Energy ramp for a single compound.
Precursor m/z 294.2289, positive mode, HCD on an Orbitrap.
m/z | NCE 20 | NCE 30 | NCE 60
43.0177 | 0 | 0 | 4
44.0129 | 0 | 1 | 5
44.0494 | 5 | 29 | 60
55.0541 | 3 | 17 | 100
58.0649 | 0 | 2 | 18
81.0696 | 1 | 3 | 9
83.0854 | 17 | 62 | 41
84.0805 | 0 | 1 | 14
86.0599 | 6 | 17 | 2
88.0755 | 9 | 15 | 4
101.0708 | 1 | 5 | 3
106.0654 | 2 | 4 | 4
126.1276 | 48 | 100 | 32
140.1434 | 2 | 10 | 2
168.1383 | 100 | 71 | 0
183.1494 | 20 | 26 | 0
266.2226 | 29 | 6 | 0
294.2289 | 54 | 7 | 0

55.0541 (C4H7+) becomes the base peak at high energy, while 168.1383 (C10H18NO+) holds that role at low energy.
Q: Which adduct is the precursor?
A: [M+H]+
Q: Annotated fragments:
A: 168.1383 C10H18NO+, 140.1434 C9H18N+, 126.1276 C8H16N+, 88.0755 C4H10NO+, 86.0599 C4H8NO+, 84.0805 C5H10N+, 83.0854 C6H11+, 58.0649 C3H8N+
Q: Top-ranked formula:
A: C15H27N5O
Q: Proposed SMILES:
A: CCN(C(=O)Cn1nnnc1C(C)(C)C)C1CCCCC1
